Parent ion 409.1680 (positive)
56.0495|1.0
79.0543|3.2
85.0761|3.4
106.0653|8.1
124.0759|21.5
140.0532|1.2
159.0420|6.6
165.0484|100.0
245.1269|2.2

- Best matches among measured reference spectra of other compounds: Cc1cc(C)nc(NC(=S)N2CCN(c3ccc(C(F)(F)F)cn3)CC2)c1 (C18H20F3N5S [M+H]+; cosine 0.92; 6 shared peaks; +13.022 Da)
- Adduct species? [M+H]+
- Candidate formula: C20H23F3N4S
- Label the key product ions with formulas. 165.0484 C8H9N2S+; 159.0420 C8H6F3+; 106.0653 C7H8N+
- What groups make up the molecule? tertiary amine, benzene ring, pyridine, piperazine, trifluoromethyl
- Structure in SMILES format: Cc1cc(C)nc(NC(=S)N2CCN(Cc3ccc(C(F)(F)F)cc3)CC2)c1
- Instrument: Orbitrap ID-X
- Collision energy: 60% (normalized)
